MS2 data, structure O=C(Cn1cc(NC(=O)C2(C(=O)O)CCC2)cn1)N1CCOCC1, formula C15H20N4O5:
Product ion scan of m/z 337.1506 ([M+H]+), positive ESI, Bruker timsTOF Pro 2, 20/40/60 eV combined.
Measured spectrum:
```text
88.076 (I=7)
96.057 (I=19)
100.076 (I=17)
122.036 (I=25)
160.088 (I=11)
176.046 (I=55)
176.083 (I=5)
178.098 (I=7)
204.078 (I=21)
211.120 (I=65)
237.099 (I=10)
275.151 (I=13)
291.110 (I=29)
293.162 (I=16)
319.141 (I=14)
337.152 (I=100)
```
Ion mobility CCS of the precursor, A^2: 187.3
